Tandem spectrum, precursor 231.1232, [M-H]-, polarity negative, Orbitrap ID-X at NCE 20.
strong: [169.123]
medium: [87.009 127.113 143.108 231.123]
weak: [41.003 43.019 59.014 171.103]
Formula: C11H20O5
Smiles: CCCCCCC(C(=O)O)C(O)CC(=O)O
Name: 2-hexyl-3-hydroxypentanedioic acid
